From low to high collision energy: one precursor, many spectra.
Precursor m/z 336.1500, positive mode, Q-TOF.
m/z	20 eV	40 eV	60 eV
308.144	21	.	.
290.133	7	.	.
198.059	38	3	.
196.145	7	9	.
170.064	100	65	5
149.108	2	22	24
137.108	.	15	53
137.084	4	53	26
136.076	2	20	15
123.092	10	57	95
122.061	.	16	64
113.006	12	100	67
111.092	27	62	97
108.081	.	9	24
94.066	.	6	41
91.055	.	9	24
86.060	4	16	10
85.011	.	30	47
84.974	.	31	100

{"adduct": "[M+H]+", "fragments": "149.108 C9H13N2+; 137.108 C8H13N2+; 136.076 C8H10NO+; 123.092 C7H11N2+; 122.061 C7H8NO+; 111.092 C6H11N2+; 108.081 C7H10N+; 94.066 C6H8N+", "formula": "C15H21N5O2S", "smiles": "Cn1nc(C)c(C2OCCC2NC(=O)c2snnc2CC)c1C"}
